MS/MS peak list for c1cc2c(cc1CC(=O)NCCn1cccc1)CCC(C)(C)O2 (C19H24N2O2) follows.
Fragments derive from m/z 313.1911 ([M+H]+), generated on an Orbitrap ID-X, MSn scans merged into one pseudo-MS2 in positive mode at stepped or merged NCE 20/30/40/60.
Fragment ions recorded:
44.049	20	C2H6N+
65.038	30	C5H5+
68.049	10	C4H6N+
77.038	17	C6H5+
79.054	16	C6H7+
91.054	60	C7H7+
94.065	12	C6H8N+
105.070	11	C8H9+
111.092	13	C6H11N2+
115.054	9	C9H7+
119.049	17	C8H7O+
133.065	47	C9H9O+
157.101	17	C12H13+
175.112	100	C12H15O+
190.086	21	C11H12NO2+
246.149	83	C15H20NO2+
296.165	14	C19H22NO2+
313.191	9	C19H25N2O2+
